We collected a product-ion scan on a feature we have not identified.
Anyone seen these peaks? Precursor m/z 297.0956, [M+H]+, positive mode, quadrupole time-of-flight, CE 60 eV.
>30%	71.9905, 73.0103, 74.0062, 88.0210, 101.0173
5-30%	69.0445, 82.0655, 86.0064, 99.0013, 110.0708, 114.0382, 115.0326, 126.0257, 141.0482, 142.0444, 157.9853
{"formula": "C11H16N6S2", "groups": "aniline nitrogen; piperazine", "smiles": "Cc1nsc(N2CCN(c3nc(C)ns3)C(C)C2)n1"}
